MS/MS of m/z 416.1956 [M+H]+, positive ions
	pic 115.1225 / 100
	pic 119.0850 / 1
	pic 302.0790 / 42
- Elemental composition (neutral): C23H24F3N3O
- Annotate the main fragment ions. 302.0790 C17H11F3NO+; 115.1225 C6H15N2+
- SMILES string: CCN1CCN(C(c2ccc(C(F)(F)F)cc2)c2ccc3cccnc3c2O)CC1
- Which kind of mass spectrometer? Orbitrap ID-X
- Collision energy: NCE 15%
